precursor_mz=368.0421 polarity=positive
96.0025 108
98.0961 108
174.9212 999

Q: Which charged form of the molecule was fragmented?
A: [M+H]+
Q: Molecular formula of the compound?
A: C15H18BrN3OS
Q: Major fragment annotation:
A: 174.9212 C5H4BrS+, 98.0961 C6H12N+, 96.0025 C5H4S+
Q: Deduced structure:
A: Brc1ccc(CN2CCCC(COc3ncccn3)C2)s1
Q: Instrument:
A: Orbitrap ID-X
Q: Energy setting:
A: 60% (normalized)
